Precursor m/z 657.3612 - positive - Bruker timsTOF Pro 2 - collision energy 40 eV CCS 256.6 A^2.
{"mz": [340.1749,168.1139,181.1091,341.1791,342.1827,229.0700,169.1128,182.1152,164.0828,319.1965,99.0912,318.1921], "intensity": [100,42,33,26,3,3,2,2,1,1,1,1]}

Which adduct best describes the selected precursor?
[2M+Na]+
Write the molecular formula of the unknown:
C16H23N5O2
Formula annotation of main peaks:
340.1749 C16H23N5NaO2+; 181.1091 C8H13N4O+; 168.1139 C8H14N3O+
How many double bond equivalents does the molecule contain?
8
Give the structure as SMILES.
Cn1cc(N2CCC(NC(=O)NCC3CC=CCC3)C2=O)cn1
